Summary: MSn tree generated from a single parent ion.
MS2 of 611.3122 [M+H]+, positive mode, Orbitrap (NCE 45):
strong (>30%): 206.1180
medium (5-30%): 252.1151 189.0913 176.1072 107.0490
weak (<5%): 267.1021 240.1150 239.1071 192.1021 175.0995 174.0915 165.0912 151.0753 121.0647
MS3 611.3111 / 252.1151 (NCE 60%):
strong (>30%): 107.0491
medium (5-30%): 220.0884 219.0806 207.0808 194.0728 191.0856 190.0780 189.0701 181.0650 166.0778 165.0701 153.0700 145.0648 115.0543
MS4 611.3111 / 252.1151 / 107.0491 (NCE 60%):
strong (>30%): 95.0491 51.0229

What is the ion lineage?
C37H43N2O6+, minus C20H27N2O4 gives C17H16O2+, minus C10H9O gives C7H7O+
Which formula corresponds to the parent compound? C37H42N2O6. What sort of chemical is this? Isoquinolines and derivatives / Benzylisoquinolines. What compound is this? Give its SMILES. COc1cc2c(cc1OC)C(Cc1ccc(O)c(Oc3cc4c(cc3OC)CCN(C)C4Cc3ccc(O)cc3)c1)N(C)CC2. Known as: Liensinine. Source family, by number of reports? Nelumbonaceae.
